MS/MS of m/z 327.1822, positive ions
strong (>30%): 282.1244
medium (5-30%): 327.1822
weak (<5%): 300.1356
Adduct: [M+H]+
Formula: C18H22N4O2
Rdbe: 10
Name: N-ethyl-6-{3-[(pyridin-4-yl)methoxy]pyrrolidin-1-yl}pyridine-3-carboxamide
Smiles: CCNC(=O)c1ccc(N2CCC(OCc3ccncc3)C2)nc1
Instrument: Bruker timsTOF Pro 2
Collision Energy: 20 eV
Ccs: 169.9
